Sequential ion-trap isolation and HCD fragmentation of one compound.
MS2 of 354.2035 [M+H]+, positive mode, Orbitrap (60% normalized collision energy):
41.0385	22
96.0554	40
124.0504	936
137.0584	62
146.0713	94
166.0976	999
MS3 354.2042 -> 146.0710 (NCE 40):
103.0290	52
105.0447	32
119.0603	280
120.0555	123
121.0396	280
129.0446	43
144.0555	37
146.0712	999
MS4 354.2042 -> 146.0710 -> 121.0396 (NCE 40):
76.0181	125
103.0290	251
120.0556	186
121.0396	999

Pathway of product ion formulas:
C18H24N7O+ -(C10H16N4O)-> C8H8N3+
formula	C18H23N7O
smiles	CCCc1cc(NC(=O)N2CCN(c3ccc(C#N)cn3)CC2)n(C)n1
